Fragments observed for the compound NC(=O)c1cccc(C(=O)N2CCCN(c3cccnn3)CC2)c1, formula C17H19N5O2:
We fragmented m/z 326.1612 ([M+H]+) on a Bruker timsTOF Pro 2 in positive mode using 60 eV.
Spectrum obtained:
strong (>30%): 92.0500 [C6H6N+] 103.0184 [C7H3O+] 148.0401 [C8H6NO2+] 120.0453 [C7H6NO+] 133.0296 [C8H5O2+] 75.0236 [C6H3+]
medium (5-30%): 105.0343 [C7H5O+] 77.0393 [C6H5+] 108.0568 [C5H6N3+]
weak (<5%): 122.0719 [C6H8N3+] 93.0341 [C6H5O+] 130.0657 [C9H8N+]
